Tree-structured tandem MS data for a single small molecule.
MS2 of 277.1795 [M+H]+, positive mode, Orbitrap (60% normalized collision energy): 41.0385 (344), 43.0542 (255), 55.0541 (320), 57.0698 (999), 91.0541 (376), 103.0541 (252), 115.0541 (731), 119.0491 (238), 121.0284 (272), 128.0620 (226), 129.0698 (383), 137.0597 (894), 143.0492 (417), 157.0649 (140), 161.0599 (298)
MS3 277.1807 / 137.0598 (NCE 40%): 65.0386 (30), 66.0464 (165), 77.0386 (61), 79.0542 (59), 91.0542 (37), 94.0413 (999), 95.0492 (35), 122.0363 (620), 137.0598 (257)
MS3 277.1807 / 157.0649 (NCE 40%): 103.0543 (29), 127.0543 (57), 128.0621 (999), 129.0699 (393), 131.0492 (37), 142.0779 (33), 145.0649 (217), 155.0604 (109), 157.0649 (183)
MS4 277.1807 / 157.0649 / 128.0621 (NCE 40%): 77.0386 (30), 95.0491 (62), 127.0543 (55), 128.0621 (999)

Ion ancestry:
C17H25O3+, minus C9H16O gives C8H9O2+
C17H25O3+, minus C6H16O2 gives C11H9O+, minus CHO gives C10H8+
{"formula": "C17H24O3", "class": "Phenylpropanoids and polyketides > Cinnamic acids and derivatives > Hydroxycinnamic acids and derivatives", "smiles": "CCCCCCCC(=O)C=Cc1ccc(O)c(OC)c1"}
